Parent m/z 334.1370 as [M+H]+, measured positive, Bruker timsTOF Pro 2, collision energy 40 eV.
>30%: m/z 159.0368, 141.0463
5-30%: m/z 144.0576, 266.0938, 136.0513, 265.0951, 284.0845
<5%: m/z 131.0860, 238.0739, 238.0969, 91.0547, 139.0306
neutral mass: 333.1289
precursor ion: C17H18F2N3O2+
formula: C17H17F2N3O2
smiles: Cn1cc(C(=O)N2Cc3ccc(O)cc3C3(CC3)C2)c(C(F)F)n1
